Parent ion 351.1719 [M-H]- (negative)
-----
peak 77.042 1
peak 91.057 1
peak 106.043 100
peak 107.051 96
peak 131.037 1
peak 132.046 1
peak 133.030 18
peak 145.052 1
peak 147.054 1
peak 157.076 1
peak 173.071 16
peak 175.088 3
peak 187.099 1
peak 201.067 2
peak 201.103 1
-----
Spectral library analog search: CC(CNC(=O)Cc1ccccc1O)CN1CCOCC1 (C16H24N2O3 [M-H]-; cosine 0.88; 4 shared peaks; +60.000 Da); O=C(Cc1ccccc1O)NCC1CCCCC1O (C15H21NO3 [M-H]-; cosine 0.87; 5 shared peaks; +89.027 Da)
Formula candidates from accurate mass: C21H24N2O3 (+1.4 ppm), C16H33ClN2S2 (+5.1 ppm), C18H28N2O3S (-8.2 ppm); 48 CHNOPSFCl formulas within 10 ppm
MolecularFormula: C21H24N2O3
Ion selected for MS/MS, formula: C21H23N2O3-
Major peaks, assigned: 133.030 C8H5O2-; 107.051 C7H7O-; 106.043 C7H6O-
Structural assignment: C1CCC1C(=O)Nc1cccc(CNC(=O)Cc2ccccc2OC)c1
MS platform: Bruker timsTOF Pro 2
Energy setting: 60 eV
Collision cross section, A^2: 186.7
